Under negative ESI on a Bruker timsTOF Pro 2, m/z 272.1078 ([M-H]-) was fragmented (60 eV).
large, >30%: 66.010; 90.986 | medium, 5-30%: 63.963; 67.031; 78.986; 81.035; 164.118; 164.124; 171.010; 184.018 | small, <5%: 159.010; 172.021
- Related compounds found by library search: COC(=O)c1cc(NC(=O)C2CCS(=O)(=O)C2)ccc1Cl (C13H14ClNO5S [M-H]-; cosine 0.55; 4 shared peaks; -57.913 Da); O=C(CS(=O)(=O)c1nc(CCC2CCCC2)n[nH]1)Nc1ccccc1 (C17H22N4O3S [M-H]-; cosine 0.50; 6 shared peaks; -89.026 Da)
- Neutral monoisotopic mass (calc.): 273.1147
- Possible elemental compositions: C9H13F2N7O (+0.4 ppm), C11H19N3O3S (+1.3 ppm), C6H20ClN7OS (+4.5 ppm), C13H20ClNO3 (+7.0 ppm), C10H22Cl2FN3 (-8.8 ppm); 25 CHNOPSFCl formulas within 10 ppm
- Give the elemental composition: C11H19N3O3S
- Please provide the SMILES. c1(CCC2CCCC2)n[nH]c(S(=O)(=O)CCO)n1
- What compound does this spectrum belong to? 2-{[3-(2-cyclopentylethyl)-1H-1,2,4-triazol-5-yl]sulfonyl}ethan-1-ol
